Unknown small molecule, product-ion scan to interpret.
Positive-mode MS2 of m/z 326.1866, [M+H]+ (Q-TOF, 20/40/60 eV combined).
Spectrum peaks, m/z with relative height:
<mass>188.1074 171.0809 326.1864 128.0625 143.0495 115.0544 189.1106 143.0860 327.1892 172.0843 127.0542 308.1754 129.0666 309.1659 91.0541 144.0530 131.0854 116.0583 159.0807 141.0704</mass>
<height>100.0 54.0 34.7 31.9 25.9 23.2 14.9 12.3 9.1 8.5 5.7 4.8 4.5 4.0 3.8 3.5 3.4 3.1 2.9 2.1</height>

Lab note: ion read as [M+H]+, so M = 326.1866 - 1.0073 = 325.1793 Da.
Even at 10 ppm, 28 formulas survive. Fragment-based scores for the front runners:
C19H23N3O2 +0.9 ppm, 87%
C9H21F2N9O2 +2.1 ppm, 86%
C12H20FN9O +5.7 ppm, 85%
The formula C19H23N3O2 best accounts for the observed fragments, at +0.9 ppm and RDBE 10.
Interpreting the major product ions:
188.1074 C12H14NO+, loss of C7H10N2O
171.0809 C12H11O+, loss of C7H13N3O
143.0495 C10H7O+, loss of C9H17N3O
128.0625 C10H8+, loss of C9H16N3O2
115.0544 C9H7+, loss of C10H17N3O2
Cleaved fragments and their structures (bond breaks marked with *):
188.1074 *C(=O)c1ccc2c(c1)C(CN)CCC2
171.0809 *CC1CCCc2ccc(C(*)=O)cc21
128.0625 *c1ccc2c(c1)C(*)CCC2
Final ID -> c1(CN(C)C(=O)c2ccc3c(c2)C(CN)CCC3)cccc(=O)[nH]1 | C19H23N3O2
Why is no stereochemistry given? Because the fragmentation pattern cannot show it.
